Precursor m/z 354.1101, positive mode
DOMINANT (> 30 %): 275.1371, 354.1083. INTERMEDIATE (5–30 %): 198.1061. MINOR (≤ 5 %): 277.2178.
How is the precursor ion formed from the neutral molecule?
[M+Na]+
Which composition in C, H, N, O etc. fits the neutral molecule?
C13H21N3O5S
What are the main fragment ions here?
275.1371 C13H20N2NaO3+
Which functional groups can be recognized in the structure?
ester; methoxy; tertiary amine; sulfonamide; furan
In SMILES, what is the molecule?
COC(=O)c1oc(CN2CCCN(S(N)(=O)=O)CC2)cc1C
Instrument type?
Bruker timsTOF Pro 2
Energy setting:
20 eV
CCS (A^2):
173.9
